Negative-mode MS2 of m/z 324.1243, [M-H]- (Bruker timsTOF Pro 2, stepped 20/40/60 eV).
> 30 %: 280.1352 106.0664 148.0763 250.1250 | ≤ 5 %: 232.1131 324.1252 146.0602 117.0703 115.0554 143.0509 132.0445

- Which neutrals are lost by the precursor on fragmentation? CO2 (carbon dioxide) to 280.1352
- What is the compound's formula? C19H19NO4
- Identify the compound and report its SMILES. O=C(O)Cc1ccccc1NC(=O)CC1OCCc2ccccc21
